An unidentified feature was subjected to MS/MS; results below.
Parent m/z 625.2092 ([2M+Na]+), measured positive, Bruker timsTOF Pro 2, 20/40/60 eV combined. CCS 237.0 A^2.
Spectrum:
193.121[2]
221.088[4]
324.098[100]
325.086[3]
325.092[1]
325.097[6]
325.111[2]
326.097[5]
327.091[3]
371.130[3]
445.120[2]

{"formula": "C12H19N3O4S", "smiles": "CC(C)c1nc(S(=O)(=O)N2CCCC(C(=O)O)C2)c[nH]1"}
